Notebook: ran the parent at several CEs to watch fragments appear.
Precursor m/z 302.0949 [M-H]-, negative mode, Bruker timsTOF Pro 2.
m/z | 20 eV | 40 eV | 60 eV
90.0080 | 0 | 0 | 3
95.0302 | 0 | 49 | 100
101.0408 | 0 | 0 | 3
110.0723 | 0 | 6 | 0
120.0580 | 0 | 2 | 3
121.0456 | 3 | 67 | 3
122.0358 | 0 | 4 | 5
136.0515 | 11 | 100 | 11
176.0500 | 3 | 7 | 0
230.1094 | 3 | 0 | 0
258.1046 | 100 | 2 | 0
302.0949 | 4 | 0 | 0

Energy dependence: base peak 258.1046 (C14H13FN3O-) at low CE -> 95.0302 (C6H4F-) at high CE.
FRAGMENTS: 258.1046 C14H13FN3O-, 136.0515 C6H6N3O-, 121.0456 C8H6F-, 95.0302 C6H4F-
FORMULA: C15H14FN3O3
SMILES: Cc1n[nH]c(C)c1NC(=O)C1Cc2ccc(F)cc2C(=O)O1
